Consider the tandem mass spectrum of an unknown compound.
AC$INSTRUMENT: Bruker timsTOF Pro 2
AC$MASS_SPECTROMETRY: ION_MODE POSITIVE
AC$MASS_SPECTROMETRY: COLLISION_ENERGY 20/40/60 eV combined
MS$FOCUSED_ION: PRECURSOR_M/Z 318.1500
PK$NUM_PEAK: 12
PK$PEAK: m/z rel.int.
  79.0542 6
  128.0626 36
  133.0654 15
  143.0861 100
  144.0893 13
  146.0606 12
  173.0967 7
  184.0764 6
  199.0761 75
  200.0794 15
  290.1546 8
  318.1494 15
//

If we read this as [M+H-H2O]+, the neutral should be 318.1500 + 17.0033 = 335.1533 Da.
Note: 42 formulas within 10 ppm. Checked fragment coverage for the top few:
C18H22FNO4 0.0 ppm, 88%
C12H23FN5O3P +3.1 ppm, 89%
C21H21NO3 +3.4 ppm, 91%
C11H19F2N7O3 +4.6 ppm, 91%
C18H25NO3S -6.6 ppm, 88%
Result: C21H21NO3 (+3.4 ppm, RDBE 12). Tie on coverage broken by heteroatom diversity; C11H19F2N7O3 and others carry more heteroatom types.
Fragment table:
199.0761 C13H11O2+, loss of C8H9N
146.0606 C9H8NO+, loss of C12H12O
143.0861 C11H11+, loss of C10H9NO2
133.0654 C9H9O+, loss of C12H11NO
128.0626 C10H8+, loss of C11H12NO2
Pieces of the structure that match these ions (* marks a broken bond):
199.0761 *C(=O)c1ccc(-c2ccc(CC)cc2)o1
146.0606 *Cc1ccc(C)c(NC(*)=O)c1
Spectrum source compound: CCc1ccc(-c2ccc(C(=O)Nc3cc(CO)ccc3C)o2)cc1, C21H21NO3.
